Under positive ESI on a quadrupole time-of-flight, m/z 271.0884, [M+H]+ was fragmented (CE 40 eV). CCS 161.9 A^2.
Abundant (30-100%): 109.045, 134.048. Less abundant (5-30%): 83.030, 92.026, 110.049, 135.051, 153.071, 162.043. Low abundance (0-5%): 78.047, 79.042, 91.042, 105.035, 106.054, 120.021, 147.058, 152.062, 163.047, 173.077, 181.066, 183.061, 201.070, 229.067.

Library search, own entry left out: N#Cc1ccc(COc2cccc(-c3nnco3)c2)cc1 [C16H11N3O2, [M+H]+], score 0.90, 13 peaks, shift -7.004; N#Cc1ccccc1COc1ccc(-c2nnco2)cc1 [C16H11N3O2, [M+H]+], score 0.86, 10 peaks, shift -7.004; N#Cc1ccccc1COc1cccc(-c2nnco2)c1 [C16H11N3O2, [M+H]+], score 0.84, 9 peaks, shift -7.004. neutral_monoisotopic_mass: 270.0805. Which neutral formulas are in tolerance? C8H11FN8S (-0.1 ppm), C9H17Cl2FN4 (-1.1 ppm), C15H11FN2O2 (+2.5 ppm), C7H18N4O3S2 (-3.4 ppm), C10H20ClO4P (+8.7 ppm); 29 CHNOPSFCl formulas within 10 ppm. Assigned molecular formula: C15H11FN2O2. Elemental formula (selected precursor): C15H12FN2O2+. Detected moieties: benzene ring, aryl fluoride. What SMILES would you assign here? c1cc(COc2cccc(-c3nnco3)c2)ccc1F. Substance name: 2-{3-[(4-fluorophenyl)methoxy]phenyl}-1,3,4-oxadiazole.
